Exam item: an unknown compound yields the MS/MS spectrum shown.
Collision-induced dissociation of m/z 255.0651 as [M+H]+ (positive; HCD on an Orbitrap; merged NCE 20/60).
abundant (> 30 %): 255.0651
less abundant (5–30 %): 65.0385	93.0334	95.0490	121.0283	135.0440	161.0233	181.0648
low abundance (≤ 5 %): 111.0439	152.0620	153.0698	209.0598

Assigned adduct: [M+H]+. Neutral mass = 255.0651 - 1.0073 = 254.0578 Da.
16 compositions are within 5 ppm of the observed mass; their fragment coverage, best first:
C15H10O4 -0.3 ppm, 100%
C6H12FN4O4P -0.8 ppm, 100%
C9H11N4O3P +3.7 ppm, 95%
Fragment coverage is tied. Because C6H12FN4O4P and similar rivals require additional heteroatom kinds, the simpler C15H10O4 is chosen (-0.3 ppm; RDBE 11).
Peak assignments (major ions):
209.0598 C14H9O2+, loss of CH2O2
111.0439 C6H7O2+, loss of C9H4O2
95.0490 C6H7O+, loss of C9H4O3
93.0334 C6H5O+, loss of C9H6O3
65.0385 C5H5+, loss of C10H6O4
Bond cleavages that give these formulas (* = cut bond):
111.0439 *c1ccc(O)c(O)c1
The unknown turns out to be 3',4'-Dihydroxyflavone; its formula is C15H10O4 and its SMILES is c1(=O)cc(-c2ccc(O)c(O)c2)oc2ccccc12.
